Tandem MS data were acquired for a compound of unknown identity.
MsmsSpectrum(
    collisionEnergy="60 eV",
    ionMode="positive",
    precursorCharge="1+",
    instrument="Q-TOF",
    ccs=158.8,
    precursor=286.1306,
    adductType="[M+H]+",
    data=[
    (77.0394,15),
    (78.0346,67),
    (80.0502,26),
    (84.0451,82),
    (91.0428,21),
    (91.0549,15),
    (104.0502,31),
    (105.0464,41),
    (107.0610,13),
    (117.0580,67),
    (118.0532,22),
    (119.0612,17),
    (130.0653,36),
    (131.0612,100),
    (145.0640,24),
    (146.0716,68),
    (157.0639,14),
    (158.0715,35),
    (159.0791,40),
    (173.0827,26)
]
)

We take [M+H]+, so the intact neutral weighs 286.1306 - 1.0073 = 285.1233 Da.
At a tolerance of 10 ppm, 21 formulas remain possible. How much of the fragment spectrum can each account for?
C11H16FN5O3 -1.4 ppm, 90%
C14H15N5O2 +2.6 ppm, 100%
C12H20N3O3P -3.2 ppm, 93%
C9H16ClN9 +5.6 ppm, 79%
C11H19N5O2S -9.2 ppm, 97%
Formula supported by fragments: C14H15N5O2, +2.6 ppm, RDBE 10.
Here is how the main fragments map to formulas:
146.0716 C8H8N3+, loss of C6H8N2O2
131.0612 C8H7N2+, loss of C6H9N3O2
105.0464 C6H5N2+, loss of C8H11N3O2
84.0451 C4H6NO+, loss of C10H10N4O
78.0346 C5H4N+, loss of C9H12N4O2
The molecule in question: 5-oxo-N-{[2-(1H-pyrazol-1-yl)pyridin-4-yl]methyl}pyrrolidine-2-carboxamide (C14H15N5O2), SMILES O=C1CCC(C(=O)NCc2ccnc(-n3cccn3)c2)N1.
